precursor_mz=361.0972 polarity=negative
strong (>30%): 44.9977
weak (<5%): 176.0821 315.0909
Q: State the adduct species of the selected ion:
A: [M+HCOO]-
Q: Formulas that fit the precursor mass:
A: C12H20ClF3N2S (+0.7 ppm), C15H16N4O2S (-1.3 ppm), C7H18ClFN8OS (-2.2 ppm), C9H19Cl2FN6O (+2.7 ppm); 28 CHNOPSFCl formulas within 5 ppm
Q: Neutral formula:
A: C15H16N4O2S
Q: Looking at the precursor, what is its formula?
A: C16H17N4O4S-
Q: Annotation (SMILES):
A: Cn1nccc1-c1ccc(CNC(=O)NCc2cccs2)o1
Q: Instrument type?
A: Orbitrap ID-X
Q: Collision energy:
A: merged NCE 15/20/60
